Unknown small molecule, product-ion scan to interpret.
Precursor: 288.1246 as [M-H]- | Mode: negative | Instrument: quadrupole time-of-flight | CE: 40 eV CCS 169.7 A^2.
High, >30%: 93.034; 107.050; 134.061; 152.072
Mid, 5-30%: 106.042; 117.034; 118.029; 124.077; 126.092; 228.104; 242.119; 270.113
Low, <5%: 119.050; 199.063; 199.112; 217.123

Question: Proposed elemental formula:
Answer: C16H19NO4
Question: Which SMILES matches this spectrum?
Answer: O=C(O)C1CCCCC1C(=O)NC1COc2ccccc21
